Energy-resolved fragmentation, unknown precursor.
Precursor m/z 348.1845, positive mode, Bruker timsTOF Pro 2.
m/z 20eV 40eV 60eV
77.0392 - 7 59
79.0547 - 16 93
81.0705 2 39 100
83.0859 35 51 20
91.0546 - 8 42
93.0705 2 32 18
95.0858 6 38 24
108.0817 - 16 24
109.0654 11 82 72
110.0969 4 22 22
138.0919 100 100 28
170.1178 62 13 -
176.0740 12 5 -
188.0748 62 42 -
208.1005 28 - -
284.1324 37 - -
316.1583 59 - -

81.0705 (C6H9+) becomes the base peak at high energy, while 138.0919 (C8H12NO+) holds that role at low energy.
adduct: [M+H]+
formula: C16H29NO5S
smiles: COC(=O)C1CC12CCN(S(=O)(=O)CC(CC(C)C)OC)CC2
